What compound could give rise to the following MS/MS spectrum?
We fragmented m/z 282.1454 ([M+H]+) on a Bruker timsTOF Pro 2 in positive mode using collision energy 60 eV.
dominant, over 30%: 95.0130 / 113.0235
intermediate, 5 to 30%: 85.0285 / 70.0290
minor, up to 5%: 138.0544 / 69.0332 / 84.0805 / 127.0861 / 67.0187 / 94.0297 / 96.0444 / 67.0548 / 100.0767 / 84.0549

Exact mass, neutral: 281.1376
Major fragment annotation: 138.0544 C7H8NO2+; 113.0235 C5H5O3+; 95.0130 C5H3O2+; 85.0285 C4H5O2+; 84.0805 C5H10N+; 70.0290 C3H4NO+; 69.0332 C4H5O+
What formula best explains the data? C13H19N3O4
Compute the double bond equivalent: 6
Give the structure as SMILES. CC(NC(=O)C1(C(=O)O)CC1)c1nc(C(C)(C)C)no1
